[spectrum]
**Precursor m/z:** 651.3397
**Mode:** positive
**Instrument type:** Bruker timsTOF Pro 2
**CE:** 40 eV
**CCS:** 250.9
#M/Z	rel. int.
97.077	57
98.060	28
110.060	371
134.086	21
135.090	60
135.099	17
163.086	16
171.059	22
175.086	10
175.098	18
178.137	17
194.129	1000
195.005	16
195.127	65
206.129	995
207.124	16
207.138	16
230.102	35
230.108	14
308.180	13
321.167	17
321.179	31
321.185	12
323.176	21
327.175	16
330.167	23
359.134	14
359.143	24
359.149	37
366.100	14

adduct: [2M+H]+
neutral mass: 325.1651
precursor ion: C32H39N14O2+
fragments: 206.129 C11H16N3O+, 194.129 C10H16N3O+, 110.060 C6H8NO+
formula: C16H19N7O
rdbe: 11
groups: lactam; nitrile; pyrazole
smiles: Cc1c(C2C(CNc3cnc(C#N)cn3)CC(=O)N2C)cnn1C
